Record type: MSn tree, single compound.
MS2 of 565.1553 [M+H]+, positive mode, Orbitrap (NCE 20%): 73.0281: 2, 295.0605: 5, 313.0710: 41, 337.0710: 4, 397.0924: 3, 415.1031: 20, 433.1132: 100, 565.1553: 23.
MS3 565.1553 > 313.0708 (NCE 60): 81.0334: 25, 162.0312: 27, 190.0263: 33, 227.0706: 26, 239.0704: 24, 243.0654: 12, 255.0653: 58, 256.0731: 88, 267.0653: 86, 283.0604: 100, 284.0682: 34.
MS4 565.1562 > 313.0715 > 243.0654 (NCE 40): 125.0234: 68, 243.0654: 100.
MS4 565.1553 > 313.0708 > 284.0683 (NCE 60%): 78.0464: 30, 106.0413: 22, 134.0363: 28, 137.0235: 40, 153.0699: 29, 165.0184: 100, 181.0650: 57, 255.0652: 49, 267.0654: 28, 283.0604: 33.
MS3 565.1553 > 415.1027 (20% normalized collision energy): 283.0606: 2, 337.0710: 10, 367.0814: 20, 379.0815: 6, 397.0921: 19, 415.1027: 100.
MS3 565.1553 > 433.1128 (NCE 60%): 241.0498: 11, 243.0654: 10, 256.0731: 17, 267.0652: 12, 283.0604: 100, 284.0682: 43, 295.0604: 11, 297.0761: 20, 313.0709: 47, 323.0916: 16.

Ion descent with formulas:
C26H29O14+ -(C9H16O8)-> C17H13O6+ -(C3H2O2)-> C14H11O4+
C26H29O14+ -(C9H16O8)-> C17H13O6+ -(CHO)-> C16H12O5+
C26H29O14+ -(C5H10O5)-> C21H19O9+
C26H29O14+ -(C5H8O4)-> C21H21O10+
Deduce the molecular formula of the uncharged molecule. C26H28O14
Tentative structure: c1(C2OC(CO)C(O)C(OC3OCC(O)C(O)C3O)C2O)c(O)cc(O)c2c(=O)c(-c3ccc(O)cc3)coc12
